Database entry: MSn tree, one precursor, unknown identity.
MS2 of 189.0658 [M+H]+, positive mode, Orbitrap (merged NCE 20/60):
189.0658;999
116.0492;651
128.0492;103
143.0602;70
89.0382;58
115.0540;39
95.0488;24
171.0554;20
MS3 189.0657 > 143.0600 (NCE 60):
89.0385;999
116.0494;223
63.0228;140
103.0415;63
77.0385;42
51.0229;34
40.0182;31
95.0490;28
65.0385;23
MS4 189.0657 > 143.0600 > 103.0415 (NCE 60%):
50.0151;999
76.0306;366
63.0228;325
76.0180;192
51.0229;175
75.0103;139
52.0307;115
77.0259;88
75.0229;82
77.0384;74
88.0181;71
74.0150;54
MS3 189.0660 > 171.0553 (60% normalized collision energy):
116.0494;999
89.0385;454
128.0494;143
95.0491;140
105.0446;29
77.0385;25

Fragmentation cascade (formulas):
C10H9N2O2+ -(CH2O2)-> C9H7N2+ -(C2H2N)-> C7H5N+
C10H9N2O2+ -(H2O)-> C10H7N2O+
- Neutral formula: C10H8N2O2
- Structure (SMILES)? O=C(O)c1cnc(-c2ccccc2)[nH]1
- Best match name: 2-phenyl-1H-imidazole-4-carboxylic acid
